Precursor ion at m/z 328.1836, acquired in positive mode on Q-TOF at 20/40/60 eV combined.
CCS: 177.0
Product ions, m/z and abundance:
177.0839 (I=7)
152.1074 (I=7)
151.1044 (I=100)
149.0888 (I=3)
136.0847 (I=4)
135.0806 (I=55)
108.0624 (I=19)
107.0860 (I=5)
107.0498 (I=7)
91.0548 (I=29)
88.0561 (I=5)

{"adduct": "[M+H]+", "neutral_mass": "327.1758", "precursor_ion": "C16H24F2N3O2+", "fragments": "177.0839 C7H11F2N2O+, 151.1044 C6H13F2N2+, 135.0806 C9H11O+, 108.0624 C4H8F2N+, 91.0548 C7H7+", "diagnostic_ions": "91.0548 = benzyl/tropylium", "formula": "C16H23F2N3O2", "rdbe": "6", "groups": "tertiary amine, urea, benzene ring, piperazine", "smiles": "CCOc1ccccc1CNC(=O)N1CCN(CC(F)F)CC1"}
